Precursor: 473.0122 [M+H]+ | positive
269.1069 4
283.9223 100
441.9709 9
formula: C19H14BrClN6O2
neutral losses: CH5N (methylamine) to 441.9709
class: Benzene and substituted derivatives / Anilides
smiles: CNC(=O)c1cc(C#N)cc(C)c1NC(=O)c1cc(Br)nn1-c1ncccc1Cl
name: Cyantraniliprole
instrument: Orbitrap ID-X
collision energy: NCE 20
